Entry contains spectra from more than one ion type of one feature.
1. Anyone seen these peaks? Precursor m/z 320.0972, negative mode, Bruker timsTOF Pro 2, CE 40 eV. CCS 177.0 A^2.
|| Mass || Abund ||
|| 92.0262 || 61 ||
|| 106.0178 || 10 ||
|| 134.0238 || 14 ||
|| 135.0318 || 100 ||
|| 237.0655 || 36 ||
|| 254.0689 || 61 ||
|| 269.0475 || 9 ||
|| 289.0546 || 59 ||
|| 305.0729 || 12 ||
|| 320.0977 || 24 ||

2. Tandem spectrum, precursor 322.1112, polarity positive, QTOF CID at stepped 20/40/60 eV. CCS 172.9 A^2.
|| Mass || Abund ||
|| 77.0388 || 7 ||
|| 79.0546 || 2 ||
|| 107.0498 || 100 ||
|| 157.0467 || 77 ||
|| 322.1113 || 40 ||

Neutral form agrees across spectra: 321.1045 from 320.0972 as [M-H]-; 321.1039 from 322.1112 as [M+H]+.
{"formula": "C14H13F2N5O2", "fragments": "from the [M-H]- precursor, 305.0729 C13H9F2N5O2-, 289.0546 C13H7F2N4O2-, 269.0475 C13H6FN4O2-, 254.0689 C12H8N5O2-", "smiles": "CN(Cc1ccc(OC(F)F)cc1)c1nc(=O)c2cn[nH]c2[nH]1"}
